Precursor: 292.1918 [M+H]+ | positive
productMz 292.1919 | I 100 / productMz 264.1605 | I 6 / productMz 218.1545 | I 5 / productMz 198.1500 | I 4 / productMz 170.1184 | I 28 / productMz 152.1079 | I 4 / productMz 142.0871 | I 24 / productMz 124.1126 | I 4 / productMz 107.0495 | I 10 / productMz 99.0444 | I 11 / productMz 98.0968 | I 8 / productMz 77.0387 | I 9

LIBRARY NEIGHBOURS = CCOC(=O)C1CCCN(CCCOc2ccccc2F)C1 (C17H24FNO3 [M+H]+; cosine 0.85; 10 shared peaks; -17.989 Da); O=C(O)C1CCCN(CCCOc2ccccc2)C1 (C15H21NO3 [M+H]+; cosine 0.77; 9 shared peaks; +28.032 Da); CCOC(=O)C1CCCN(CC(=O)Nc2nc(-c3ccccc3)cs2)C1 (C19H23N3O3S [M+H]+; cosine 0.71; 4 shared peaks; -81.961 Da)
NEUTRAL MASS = 291.1834
FORMULA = C17H25NO3
FRAGMENTS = 170.1184 C9H16NO2+; 142.0871 C7H12NO2+; 99.0444 C5H7O2+
SMILES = CCOC(=O)C1CCCN(CCCOc2ccccc2)C1
NAME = ethyl 1-(3-phenoxypropyl)piperidine-3-carboxylate
INSTRUMENT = Bruker timsTOF Pro 2
COLLISION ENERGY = stepped 20/40/60 eV
CCS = 172.2
